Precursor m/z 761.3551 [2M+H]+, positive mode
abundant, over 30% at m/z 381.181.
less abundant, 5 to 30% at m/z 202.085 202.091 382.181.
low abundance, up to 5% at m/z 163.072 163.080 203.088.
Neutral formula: C22H24N2O4
Substructures: amide, lactam, benzene ring
Best-matching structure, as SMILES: O=C(NCCc1ccc2c(c1)OCCO2)c1cccc(CN2CCCC2=O)c1
Instrument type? Bruker timsTOF Pro 2
CE: 40 eV
Collision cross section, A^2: 262.2
